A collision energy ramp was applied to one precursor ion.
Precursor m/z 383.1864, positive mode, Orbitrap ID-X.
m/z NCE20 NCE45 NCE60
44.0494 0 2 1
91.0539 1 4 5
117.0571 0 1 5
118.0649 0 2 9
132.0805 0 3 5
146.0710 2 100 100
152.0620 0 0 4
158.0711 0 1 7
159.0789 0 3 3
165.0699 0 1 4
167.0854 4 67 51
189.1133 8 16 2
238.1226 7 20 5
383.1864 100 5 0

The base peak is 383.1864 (C24H23N4O+) when the collision energy is low and 146.0710 (C8H8N3+) when it is high.
Adduct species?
[M+H]+
Which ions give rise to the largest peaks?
238.1226 C16H16NO+; 189.1133 C10H13N4+; 167.0854 C13H11+; 146.0710 C8H8N3+
Anyone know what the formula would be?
C24H22N4O
Structural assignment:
O=C(NCCn1cc(-c2cccnc2)cn1)C(c1ccccc1)c1ccccc1
